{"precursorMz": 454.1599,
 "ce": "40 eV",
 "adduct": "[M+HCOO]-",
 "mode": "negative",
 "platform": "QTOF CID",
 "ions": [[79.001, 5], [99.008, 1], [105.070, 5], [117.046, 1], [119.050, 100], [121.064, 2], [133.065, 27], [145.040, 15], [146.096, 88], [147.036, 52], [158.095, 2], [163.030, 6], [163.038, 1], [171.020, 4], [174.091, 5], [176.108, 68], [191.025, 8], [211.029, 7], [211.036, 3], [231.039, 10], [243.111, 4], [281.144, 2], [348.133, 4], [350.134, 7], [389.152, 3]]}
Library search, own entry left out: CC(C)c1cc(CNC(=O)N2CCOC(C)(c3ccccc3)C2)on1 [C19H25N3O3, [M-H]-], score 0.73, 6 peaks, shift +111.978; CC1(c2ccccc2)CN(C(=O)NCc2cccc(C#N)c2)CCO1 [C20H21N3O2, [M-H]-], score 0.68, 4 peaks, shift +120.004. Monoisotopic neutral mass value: 409.1613. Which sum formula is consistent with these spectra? C20H22F3N3O3. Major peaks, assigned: 176.108 C11H14NO-, 146.096 C10H12N-, 119.050 C8H7O-. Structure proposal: CC1(c2ccccc2)CN(C(=O)NCc2cccnc2OCC(F)(F)F)CCO1.
